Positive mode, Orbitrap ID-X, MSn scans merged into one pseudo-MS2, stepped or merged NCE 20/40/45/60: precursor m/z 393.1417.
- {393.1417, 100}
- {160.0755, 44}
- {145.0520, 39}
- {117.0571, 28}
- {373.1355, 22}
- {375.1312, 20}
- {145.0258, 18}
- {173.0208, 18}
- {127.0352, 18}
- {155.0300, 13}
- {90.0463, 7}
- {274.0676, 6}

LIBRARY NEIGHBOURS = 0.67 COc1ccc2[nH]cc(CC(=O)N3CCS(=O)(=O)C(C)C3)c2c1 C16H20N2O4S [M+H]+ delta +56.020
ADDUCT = [M+H]+
FORMULA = C20H19F3N2O3
GROUPS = amide; lactam; methoxy; benzene ring; trifluoromethyl
NAME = N-[4-methoxy-3-(2-oxopiperidin-1-yl)phenyl]-3-(trifluoromethyl)benzamide
SMILES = O(C)c1ccc(NC(=O)c2cccc(C(F)(F)F)c2)cc1N1CCCCC1=O
